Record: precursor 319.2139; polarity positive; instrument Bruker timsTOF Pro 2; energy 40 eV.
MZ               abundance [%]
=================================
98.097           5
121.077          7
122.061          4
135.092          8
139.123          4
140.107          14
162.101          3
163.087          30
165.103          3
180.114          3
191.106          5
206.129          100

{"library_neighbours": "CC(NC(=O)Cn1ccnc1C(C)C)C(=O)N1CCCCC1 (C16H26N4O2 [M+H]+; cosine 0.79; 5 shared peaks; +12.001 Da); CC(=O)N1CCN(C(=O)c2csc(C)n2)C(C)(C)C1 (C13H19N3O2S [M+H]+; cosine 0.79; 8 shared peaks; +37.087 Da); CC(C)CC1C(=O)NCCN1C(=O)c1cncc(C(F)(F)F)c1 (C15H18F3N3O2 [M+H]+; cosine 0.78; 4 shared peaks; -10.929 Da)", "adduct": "[M+H]+", "formula": "C17H26N4O2", "fragments": "206.129 C11H16N3O+, 163.087 C9H11N2O+, 140.107 C8H14NO+", "name": "1-[4-(2-tert-butylpyrimidine-5-carbonyl)-3,3-dimethylpiperazin-1-yl]ethan-1-one", "smiles": "CC1(C)CN(C(C)=O)CCN1C(=O)c1cnc(C(C)(C)C)nc1"}
